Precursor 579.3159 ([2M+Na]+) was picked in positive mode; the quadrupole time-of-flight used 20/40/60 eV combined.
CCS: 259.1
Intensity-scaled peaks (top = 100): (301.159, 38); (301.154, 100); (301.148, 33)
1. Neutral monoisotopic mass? 278.1630
2. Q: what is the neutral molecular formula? C15H22N2O3
